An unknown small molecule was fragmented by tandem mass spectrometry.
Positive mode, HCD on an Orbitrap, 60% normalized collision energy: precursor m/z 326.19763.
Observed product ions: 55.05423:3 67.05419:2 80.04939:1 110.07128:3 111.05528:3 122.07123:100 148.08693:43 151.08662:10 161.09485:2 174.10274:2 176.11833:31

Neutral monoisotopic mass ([M+H]+): 326.19763 - 1.0073 = 325.1904 Da
A 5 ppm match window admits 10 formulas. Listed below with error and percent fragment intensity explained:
C18H23N5O +0.3 ppm, 100%
C10H25ClFN9 -0.6 ppm, 8%
C15H24FN5O2 -3.2 ppm, 100%
C13H23F4N5 +4.3 ppm, 4%
C16H28N3O2P -4.8 ppm, 100%
Tied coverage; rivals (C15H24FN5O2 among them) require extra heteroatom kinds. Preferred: C18H23N5O, +0.3 ppm, RDBE 10.
Candidate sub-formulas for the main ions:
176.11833 C10H14N3+, loss of C8H10N2O
151.08662 C8H11N2O+, loss of C10H13N3
148.08693 C8H10N3+, loss of C10H14N2O
122.07123 C6H8N3+, loss of C12H16N2O
110.07128 C5H8N3+, loss of C13H16N2O
Q: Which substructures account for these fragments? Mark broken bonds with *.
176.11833 *C1CCN(c2nccc(C)n2)CC1
151.08662 *n1nc2c(cc1=O)CCCC2
110.07128 *N(*)c1nccc(C)n1
In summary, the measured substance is Cc1ccnc(N2CCC(n3nc4c(cc3=O)CCCC4)CC2)n1, of composition C18H23N5O.
